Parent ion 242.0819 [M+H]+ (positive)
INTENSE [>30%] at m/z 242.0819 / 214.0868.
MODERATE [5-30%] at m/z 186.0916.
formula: C14H11NO3
groups: lactam; ketone; benzene ring
smiles: CC1(C)C(=O)NC2=C1C(=O)C(=O)c1ccccc12
instrument: Orbitrap ID-X
collision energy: 20% (normalized)
